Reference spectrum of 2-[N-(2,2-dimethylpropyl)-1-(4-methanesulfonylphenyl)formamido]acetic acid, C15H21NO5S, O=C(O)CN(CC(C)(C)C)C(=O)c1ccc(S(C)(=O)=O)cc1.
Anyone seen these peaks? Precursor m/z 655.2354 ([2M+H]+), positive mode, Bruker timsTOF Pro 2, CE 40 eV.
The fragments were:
Mass: 328.1217; 258.0426; 183.0115; 100.1126
Height: 1.00; 0.07; 0.65; 0.61
